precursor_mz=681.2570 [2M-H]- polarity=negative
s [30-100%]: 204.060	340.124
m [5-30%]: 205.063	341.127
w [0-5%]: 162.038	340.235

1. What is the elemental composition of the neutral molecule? C17H19N5OS
2. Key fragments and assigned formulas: 340.124 C17H18N5OS-, 204.060 C10H10N3S-
3. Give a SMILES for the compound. c1cc(C)ccc1Cc1nnc(NC(=O)NC2CCCC2C#N)s1
4. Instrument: Bruker timsTOF Pro 2
5. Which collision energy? 20/40/60 eV combined
6. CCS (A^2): 279.7
